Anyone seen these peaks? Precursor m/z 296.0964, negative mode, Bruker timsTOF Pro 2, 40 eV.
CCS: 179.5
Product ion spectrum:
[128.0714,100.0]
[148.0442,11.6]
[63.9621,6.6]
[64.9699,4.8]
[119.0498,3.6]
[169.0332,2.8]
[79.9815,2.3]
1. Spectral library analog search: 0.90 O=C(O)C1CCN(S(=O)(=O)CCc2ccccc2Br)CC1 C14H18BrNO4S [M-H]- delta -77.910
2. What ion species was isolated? [M-H]-
3. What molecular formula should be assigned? C14H19NO4S
4. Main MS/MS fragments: 148.0442 C5H10NO2S-, 128.0714 C6H10NO2-, 64.9699 HO2S-, 63.9621 O2S-
5. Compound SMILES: O=C(O)C1CCN(S(=O)(=O)CCc2ccccc2)CC1
